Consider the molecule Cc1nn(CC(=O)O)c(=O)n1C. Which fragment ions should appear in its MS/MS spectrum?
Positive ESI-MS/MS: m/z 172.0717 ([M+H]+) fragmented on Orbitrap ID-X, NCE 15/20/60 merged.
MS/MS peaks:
Tall:
42.0336 126.0658
Medium:
69.0443 172.0716
